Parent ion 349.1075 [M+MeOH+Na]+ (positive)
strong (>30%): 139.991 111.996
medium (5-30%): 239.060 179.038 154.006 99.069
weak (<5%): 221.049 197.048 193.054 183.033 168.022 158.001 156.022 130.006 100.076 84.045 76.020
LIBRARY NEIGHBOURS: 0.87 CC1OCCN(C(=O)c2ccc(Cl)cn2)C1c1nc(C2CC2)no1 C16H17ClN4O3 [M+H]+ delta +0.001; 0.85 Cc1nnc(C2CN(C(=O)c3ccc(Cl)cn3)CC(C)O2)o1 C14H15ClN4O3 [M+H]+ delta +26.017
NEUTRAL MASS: 294.0926
FORMULA: C15H18O4S
SMILES: Cc1cc2oc(=O)cc(CSCC(O)CO)c2cc1C
INSTRUMENT: Bruker timsTOF Pro 2
COLLISION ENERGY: 40 eV
CCS: 179.0
